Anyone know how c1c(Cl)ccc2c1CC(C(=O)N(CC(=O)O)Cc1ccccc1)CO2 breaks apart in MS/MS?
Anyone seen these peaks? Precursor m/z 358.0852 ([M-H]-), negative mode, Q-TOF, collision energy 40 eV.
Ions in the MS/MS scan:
126.9959	10	C6H4ClO-
140.0037	13	C7H5ClO-
164.0719	100	C9H10NO2-
165.0122	11	C9H6ClO-
167.0272	12	C9H8ClO-
181.0430	48	C10H10ClO-
193.0063	12	C10H6ClO2-
257.0742	11
CCS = 182.9
